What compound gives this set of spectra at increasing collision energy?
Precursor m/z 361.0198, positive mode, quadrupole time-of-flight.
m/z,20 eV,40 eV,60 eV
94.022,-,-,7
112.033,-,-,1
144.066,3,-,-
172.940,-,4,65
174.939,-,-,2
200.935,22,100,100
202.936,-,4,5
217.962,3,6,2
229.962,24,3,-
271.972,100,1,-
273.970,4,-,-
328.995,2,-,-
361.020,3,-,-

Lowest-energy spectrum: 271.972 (C10H8BrFNO2+) on top. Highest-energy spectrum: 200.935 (C7H3BrFO+) on top.
1. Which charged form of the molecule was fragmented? [M+H]+
2. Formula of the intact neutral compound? C13H14BrFN2O4
3. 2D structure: COC(=O)CNC(=O)CCNC(=O)c1cc(F)ccc1Br
